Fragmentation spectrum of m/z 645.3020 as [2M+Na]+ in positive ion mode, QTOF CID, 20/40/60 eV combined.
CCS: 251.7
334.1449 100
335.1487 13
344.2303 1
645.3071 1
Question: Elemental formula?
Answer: C16H25NO3S
